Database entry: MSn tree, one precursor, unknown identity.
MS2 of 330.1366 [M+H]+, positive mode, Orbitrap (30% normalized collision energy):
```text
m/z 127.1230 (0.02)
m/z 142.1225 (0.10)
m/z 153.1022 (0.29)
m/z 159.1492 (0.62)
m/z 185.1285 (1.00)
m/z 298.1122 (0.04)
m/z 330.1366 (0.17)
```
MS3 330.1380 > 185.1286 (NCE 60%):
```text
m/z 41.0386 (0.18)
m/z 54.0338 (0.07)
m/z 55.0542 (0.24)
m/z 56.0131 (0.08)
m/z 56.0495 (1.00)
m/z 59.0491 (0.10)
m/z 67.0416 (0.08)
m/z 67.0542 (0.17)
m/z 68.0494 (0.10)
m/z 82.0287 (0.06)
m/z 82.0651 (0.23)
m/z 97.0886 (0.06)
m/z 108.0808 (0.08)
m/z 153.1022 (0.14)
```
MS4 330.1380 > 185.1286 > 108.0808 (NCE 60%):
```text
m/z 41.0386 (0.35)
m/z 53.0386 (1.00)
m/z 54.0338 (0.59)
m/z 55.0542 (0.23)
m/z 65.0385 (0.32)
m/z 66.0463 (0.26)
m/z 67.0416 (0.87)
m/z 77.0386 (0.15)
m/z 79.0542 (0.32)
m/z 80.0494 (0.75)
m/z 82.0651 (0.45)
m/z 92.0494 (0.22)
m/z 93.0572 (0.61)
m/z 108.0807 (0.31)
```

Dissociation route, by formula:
C15H22ClFN3O2+ -(C6H5ClFN)-> C9H17N2O2+ -(C2H7NO2)-> C7H10N+
formula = C15H21ClFN3O2
smiles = COCCN1CCC(CNC(=O)Nc2ccc(F)c(Cl)c2)C1
